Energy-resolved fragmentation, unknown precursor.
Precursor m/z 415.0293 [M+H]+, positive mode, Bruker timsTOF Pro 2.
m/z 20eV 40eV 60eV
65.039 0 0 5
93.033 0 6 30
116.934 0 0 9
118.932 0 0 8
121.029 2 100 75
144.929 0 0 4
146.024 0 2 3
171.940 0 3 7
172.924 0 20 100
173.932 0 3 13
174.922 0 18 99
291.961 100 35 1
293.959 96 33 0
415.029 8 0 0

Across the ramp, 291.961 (C12H7BrNO3+) is the base peak at the low end and 172.924 (C5H2BrO2+) at the high end.
FRAGMENTS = 291.961 C12H7BrNO3+, 173.932 C5H3BrO2+, 172.924 C5H2BrO2+, 121.029 C7H5O2+, 93.033 C6H5O+
FORMULA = C19H15BrN2O4
SMILES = N(C(=O)c1ccc(NC(=O)c2ccc(Br)o2)cc1)c1ccccc1OC
